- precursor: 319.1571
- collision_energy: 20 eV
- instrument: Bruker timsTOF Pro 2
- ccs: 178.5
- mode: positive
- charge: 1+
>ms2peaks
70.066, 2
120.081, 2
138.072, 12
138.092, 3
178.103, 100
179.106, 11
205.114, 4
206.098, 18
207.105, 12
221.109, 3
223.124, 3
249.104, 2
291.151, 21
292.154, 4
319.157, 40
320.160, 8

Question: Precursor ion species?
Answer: [M+H]+
Question: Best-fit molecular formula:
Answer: C16H19FN4O2
Question: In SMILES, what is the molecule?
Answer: Cc1ccc(F)c(N2CCCC(n3cc(CCO)nn3)C2=O)c1
